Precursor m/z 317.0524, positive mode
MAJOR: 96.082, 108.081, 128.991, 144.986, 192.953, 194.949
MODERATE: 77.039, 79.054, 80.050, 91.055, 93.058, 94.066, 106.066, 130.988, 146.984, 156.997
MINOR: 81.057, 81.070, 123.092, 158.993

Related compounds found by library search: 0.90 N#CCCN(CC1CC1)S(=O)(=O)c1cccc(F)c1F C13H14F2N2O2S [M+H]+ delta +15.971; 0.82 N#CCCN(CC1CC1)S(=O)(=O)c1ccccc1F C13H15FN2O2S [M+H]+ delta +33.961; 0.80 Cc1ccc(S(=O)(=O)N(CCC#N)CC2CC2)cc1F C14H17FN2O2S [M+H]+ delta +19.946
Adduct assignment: [M+H]+
Elemental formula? C13H14ClFN2O2S
Annotated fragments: 192.953 C6H3ClFO2S+; 128.991 C6H3ClF+; 123.092 C7H11N2+; 96.082 C6H10N+; 94.066 C6H8N+; 81.070 C6H9+; 81.057 C5H7N+; 79.054 C6H7+
What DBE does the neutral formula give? 7
Structure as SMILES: N#CCCN(CC1CC1)S(=O)(=O)c1ccc(F)cc1Cl
Instrument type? Bruker timsTOF Pro 2
CE: 40 eV
Collision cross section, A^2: 164.7
